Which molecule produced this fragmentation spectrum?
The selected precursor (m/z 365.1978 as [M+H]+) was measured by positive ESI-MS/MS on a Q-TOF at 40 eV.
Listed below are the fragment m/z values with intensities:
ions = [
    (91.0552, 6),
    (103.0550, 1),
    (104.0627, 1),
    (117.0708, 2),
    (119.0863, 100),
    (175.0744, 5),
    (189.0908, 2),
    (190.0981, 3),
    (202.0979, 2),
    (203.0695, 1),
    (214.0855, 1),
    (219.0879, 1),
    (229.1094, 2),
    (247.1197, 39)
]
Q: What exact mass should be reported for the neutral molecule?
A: 364.1899
Q: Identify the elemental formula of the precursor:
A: C21H25N4O2+
Q: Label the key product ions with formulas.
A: 247.1197 C12H15N4O2+; 119.0863 C9H11+; 91.0552 C7H7+
Q: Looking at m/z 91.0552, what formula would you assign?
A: C7H7+
Q: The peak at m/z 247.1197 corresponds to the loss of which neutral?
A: C9H10
Q: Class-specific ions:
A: 91.0552 = benzyl/tropylium
Q: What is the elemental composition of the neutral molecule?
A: C21H24N4O2
Q: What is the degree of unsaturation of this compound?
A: 12
Q: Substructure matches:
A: amide, benzene ring, pyridine, pyrazole
Q: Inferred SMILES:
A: C(c1ccc(C)cc1C)N(C)C(=O)c1cc(C2CC2)nc2c1c(=O)[nH]n2C
